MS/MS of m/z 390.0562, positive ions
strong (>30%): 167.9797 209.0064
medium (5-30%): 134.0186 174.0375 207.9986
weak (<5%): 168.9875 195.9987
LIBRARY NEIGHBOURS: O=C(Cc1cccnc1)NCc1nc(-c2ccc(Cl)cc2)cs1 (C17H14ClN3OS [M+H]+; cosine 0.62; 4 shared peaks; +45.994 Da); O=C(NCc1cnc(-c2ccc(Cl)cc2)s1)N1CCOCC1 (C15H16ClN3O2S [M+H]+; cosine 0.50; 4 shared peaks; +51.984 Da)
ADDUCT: [M+H]+
FORMULA: C19H16ClNO4S
FRAGMENTS: 207.9986 C10H7ClNS+; 174.0375 C10H8NS+
SMILES: Cc1cc(OCc2nc(-c3ccccc3Cl)cs2)ccc1OCC(=O)O
INSTRUMENT: Orbitrap ID-X
COLLISION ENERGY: NCE 60%
